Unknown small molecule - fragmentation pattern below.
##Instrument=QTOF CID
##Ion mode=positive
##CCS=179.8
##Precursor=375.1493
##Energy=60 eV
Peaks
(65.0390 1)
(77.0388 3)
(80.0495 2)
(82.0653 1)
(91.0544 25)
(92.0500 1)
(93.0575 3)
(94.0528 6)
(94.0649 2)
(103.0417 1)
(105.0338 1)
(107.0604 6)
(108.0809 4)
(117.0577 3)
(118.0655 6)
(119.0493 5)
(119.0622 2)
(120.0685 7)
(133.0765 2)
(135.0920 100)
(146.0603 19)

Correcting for [M+H]+, the parent compound comes out at 375.1493 - 1.0073 = 374.1420 Da.
10 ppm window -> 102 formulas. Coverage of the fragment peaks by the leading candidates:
C15H23FN4O4S -1.0 ppm, 100%
C16H16F2N8O +1.4 ppm, 100%
C13H17F3N8O2 -1.7 ppm, 100%
C18H22N4O3S +2.0 ppm, 98%
Candidates C18H22N4O3S and C16H16F2N8O explain the spectrum equally; C18H22N4O3S is correct (+2.0 ppm, RDBE 10).
Main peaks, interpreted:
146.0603 C9H8NO+, loss of C9H15N3O2S
135.0920 C8H11N2+, loss of C10H12N2O3S
120.0685 C7H8N2+, loss of C11H15N2O3S
119.0493 C8H7O+, loss of C10H16N4O2S
118.0655 C8H8N+, loss of C10H15N3O3S
107.0604 C6H7N2+, loss of C12H16N2O3S
94.0528 C5H6N2+, loss of C13H17N2O3S
91.0544 C7H7+, loss of C11H16N4O3S; benzyl/tropylium
77.0388 C6H5+, loss of C12H18N4O3S; phenyl
Pieces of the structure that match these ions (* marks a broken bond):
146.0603 *Cc1ccc(OC)c(C#N)c1
135.0920 *Cc1cn2c(n1)CCCC2
120.0685 *c1cn2c(n1)CCCC2
119.0493 *Cc1ccc(OC)c(*)c1
Confirmed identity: N-[(3-cyano-4-methoxyphenyl)methyl]-N-({5H,6H,7H,8H-imidazo[1,2-a]pyridin-2-yl}methyl)methanesulfonamide, C18H22N4O3S, COc1ccc(CN(Cc2cn3c(n2)CCCC3)S(C)(=O)=O)cc1C#N
